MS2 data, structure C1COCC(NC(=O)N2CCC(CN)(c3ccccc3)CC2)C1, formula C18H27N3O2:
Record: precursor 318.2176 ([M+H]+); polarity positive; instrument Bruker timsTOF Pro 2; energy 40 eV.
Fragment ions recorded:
Large: m/z 129.070 [C10H9+] 174.128 [C12H16N+]
Medium: m/z 73.040 [C2H5N2O+] 82.065 [C5H8N+] 91.054 [C7H7+] 105.070 [C8H9+] 115.054 [C9H7+] 117.070 [C9H9+] 132.081 [C9H10N+] 142.078 [C11H10+] 143.086 [C11H11+] 145.102 [C11H13+] 157.101 [C12H13+] 172.113 [C12H14N+] 217.134 [C13H17N2O+] 318.218 [C18H28N3O2+]
Small: m/z 83.073 [C5H9N+] 131.086 [C10H11+] 155.086 [C12H11+]
Collision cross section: 178.3
